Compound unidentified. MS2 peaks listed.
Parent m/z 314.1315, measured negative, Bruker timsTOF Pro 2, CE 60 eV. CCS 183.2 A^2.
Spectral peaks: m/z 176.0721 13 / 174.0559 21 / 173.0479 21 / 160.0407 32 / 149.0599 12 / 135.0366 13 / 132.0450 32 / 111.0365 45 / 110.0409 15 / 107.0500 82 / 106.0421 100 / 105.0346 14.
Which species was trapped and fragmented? [M-H]-. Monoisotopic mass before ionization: 315.1383. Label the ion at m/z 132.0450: C8H6NO-. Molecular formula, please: C17H18FN3O2. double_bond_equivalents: 10. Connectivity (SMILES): c1(F)ccc(N2CCN(C(=O)c3ccc(C)c(O)c3)CC2)nc1.
